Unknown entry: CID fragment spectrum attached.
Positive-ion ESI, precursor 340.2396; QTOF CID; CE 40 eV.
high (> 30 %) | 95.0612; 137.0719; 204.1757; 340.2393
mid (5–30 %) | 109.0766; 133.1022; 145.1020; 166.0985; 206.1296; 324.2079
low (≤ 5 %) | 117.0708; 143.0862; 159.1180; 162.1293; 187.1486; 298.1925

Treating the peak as [M+H]+ leaves a neutral of 340.2396 - 1.0073 = 339.2323 Da.
Considering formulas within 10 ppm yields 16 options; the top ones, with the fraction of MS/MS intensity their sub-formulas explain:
C18H30FN3O2 +0.3 ppm, 95%
C21H29N3O +3.7 ppm, 100%
C18H33N3OS -6.2 ppm, 95%
C21H29N3O accounts for the largest share of fragment intensity and is selected (+3.7 ppm, RDBE 9).
Reading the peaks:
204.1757 C14H22N+, loss of C7H8N2O
166.0985 C8H12N3O+, loss of C13H18
145.1020 C11H13+, loss of C10H17N3O
137.0719 C7H9N2O+, loss of C14H21N
133.1022 C10H13+, loss of C11H17N3O
109.0766 C6H9N2+, loss of C15H21NO
95.0612 C5H7N2+, loss of C16H23NO
Structure: Cn1cncc1CCC(=O)N1CCC(Cc2ccc(C(C)C)cc2)C1 (C21H29N3O).
